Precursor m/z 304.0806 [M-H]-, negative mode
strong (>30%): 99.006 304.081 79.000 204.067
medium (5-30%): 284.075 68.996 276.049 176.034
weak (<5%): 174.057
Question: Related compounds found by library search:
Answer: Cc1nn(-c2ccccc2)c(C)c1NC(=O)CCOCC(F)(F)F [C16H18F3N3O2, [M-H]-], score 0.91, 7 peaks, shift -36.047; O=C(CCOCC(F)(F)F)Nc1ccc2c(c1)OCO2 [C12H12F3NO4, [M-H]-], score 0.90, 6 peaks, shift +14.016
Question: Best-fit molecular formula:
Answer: C13H14F3NO4
Question: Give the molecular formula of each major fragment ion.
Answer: 284.075 C13H12F2NO4-; 204.067 C11H10NO3-; 99.006 C2H2F3O-; 79.000 C2HF2O-; 68.996 CF3-
Question: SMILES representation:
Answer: C(F)(F)(F)COCCC(=O)Nc1ccc2c(c1)OCCO2
Question: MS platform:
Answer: Bruker timsTOF Pro 2
Question: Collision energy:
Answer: 20 eV
Question: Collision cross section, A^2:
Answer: 168.8
